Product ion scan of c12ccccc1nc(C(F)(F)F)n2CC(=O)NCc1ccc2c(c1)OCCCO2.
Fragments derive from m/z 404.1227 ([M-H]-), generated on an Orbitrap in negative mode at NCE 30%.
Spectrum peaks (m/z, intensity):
{61.9879 : 4; 68.9954 : 100 <CF3->; 147.0562 : 9; 176.0717 : 3 <C10H10NO2->; 185.0331 : 91 <C8H4F3N2->; 199.0486 : 22 <C9H6F3N2->; 217.0594 : 24; 334.1202 : 9 <C19H16N3O3->; 404.1252 : 5}
